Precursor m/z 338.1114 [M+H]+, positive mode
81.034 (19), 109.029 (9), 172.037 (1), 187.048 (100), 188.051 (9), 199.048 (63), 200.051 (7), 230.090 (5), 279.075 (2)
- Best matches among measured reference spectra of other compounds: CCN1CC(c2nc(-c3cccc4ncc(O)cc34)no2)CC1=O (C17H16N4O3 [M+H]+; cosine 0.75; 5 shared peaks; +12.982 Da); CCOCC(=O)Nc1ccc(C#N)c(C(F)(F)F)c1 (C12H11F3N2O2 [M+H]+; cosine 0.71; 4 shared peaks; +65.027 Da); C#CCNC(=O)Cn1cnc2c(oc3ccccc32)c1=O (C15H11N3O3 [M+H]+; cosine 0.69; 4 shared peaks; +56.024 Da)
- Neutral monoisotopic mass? 337.1038
- Molecular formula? C16H14F3N3O2
- Give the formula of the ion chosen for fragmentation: C16H15F3N3O2+
- Give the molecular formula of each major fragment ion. 199.048 C9H6F3N2+, 187.048 C8H6F3N2+, 109.029 C6H5O2+
- What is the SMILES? CN(Cc1nc2cc(C(F)(F)F)ccc2[nH]1)C(=O)Cc1ccoc1
- MS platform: Bruker timsTOF Pro 2
- CE: 40 eV
- Collision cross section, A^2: 177.4
